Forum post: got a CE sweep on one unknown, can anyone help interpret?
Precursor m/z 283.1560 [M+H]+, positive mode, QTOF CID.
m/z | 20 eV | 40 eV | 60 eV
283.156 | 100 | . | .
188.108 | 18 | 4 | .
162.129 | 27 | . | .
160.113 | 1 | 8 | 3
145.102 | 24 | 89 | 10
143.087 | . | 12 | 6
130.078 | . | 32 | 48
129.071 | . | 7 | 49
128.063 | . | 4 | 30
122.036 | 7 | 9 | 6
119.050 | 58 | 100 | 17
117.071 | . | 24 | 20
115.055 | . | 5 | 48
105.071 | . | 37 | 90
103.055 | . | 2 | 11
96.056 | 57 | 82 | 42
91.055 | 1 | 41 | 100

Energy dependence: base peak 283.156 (C16H19N4O+) at low CE -> 91.055 (C7H7+) at high CE.
Note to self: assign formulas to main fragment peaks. 188.108 C12H14NO+; 162.129 C11H16N+; 145.102 C11H13+; 143.087 C11H11+; 130.078 C10H10+; 129.071 C10H9+; 128.063 C10H8+; 117.071 C9H9+
Based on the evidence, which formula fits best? C16H18N4O
Structure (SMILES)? Cc1ccccc1C1CCCN1C(=O)Nc1ccncn1
Compound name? 2-(2-methylphenyl)-N-(pyrimidin-4-yl)pyrrolidine-1-carboxamide
